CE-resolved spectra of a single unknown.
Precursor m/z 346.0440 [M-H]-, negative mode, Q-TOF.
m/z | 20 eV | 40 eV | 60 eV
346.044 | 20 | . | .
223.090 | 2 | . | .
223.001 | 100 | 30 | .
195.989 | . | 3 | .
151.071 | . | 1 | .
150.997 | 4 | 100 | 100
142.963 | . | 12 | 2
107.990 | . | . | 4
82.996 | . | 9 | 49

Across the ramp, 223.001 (C9H7N2OS2-) is the base peak at the low end and 150.997 (C6H3N2OS-) at the high end.
1. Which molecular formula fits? C14H13N5O2S2
2. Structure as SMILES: Cn1ccc(NC(=O)Cc2csc(NC(=O)c3cccs3)n2)n1
3. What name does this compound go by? N-(4-{[(1-methyl-1H-pyrazol-3-yl)carbamoyl]methyl}-1,3-thiazol-2-yl)thiophene-2-carboxamide
